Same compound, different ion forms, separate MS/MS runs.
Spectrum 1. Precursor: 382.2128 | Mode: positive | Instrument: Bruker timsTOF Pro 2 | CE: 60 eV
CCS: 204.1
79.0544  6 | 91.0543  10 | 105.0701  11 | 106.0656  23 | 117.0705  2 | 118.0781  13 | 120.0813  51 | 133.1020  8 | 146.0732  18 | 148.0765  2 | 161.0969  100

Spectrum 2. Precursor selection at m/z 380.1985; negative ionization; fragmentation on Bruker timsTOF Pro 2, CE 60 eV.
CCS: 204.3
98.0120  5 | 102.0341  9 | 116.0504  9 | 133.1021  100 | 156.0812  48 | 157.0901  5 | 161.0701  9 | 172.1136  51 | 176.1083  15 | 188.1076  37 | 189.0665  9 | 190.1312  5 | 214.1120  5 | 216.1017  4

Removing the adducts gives 381.2055 from 382.2128 as [M+H]+; 381.2058 from 380.1985 as [M-H]-.
formula	C22H27N3O3
fragments	from the [M-H]- precursor, 188.1076 C12H14NO-; 176.1083 C11H14NO-; 172.1136 C12H14N-; 156.0812 C11H10N-; 133.1021 C10H13-
smiles	CNC(=O)C(NC(=O)CNC(=O)c1ccc(C(C)(C)C)cc1)c1ccccc1
